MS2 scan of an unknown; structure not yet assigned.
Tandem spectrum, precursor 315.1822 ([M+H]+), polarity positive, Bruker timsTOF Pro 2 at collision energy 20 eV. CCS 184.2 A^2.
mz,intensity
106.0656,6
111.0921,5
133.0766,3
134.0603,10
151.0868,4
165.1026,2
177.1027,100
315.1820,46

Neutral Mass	314.1743
Precursor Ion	C17H23N4O2+
Fragments	177.1027 C10H13N2O+, 151.0868 C8H11N2O+, 134.0603 C8H8NO+, 111.0921 C6H11N2+, 106.0656 C7H8N+
Formula	C17H22N4O2
Rdbe	9
Groups	amide, pyridine
Smiles	CCc1ccnc(C(=O)NC(C)c2nc(C3CCCC3)no2)c1
Name	N-[1-(3-cyclopentyl-1,2,4-oxadiazol-5-yl)ethyl]-4-ethylpyridine-2-carboxamide
